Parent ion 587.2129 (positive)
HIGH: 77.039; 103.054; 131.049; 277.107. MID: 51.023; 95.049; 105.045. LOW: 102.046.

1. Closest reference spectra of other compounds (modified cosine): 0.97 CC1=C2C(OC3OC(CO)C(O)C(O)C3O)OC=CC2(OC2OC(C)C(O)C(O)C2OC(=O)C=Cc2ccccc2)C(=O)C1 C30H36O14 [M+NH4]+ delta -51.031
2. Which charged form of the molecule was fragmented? [M+H]+
3. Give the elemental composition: C30H34O12
4. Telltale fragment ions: 77.039 = phenyl
5. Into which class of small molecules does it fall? Cinnamic acids and derivatives / Cinnamic acid esters
6. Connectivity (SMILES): C1(O)C(O)C(COC2OC(C)C(O)C(OC(=O)C=Cc3ccccc3)C2O)OC(OC(=O)C=Cc2ccccc2)C1O
7. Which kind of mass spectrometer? Orbitrap ID-X, MSn scans merged into one pseudo-MS2
8. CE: NCE 20/40/45/60 merged
